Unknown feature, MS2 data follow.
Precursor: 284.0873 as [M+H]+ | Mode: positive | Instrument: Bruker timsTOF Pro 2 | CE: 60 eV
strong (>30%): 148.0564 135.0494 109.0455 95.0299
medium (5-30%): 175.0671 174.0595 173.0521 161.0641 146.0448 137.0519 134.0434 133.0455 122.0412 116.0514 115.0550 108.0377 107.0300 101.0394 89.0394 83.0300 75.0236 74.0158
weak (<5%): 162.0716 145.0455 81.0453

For [M+H]+ the neutral molecule weighs 284.0873 - 1.0073 = 283.0800.
formula_candidates=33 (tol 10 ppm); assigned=C12H14FN3O2S; error=+3.3 ppm; rdbe=7
The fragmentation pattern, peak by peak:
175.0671 C10H8FN2+, loss of C2H7NO2S
173.0521 C10H6FN2+, loss of C2H9NO2S
109.0455 C7H6F+, loss of C5H9N3O2S; fluorobenzyl
95.0299 C6H4F+, loss of C6H11N3O2S
81.0453 C4H5N2+, loss of C8H10FNO2S
Formula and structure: C12H14FN3O2S; CS(=O)(=O)NCCc1ccn(-c2ccc(F)cc2)n1
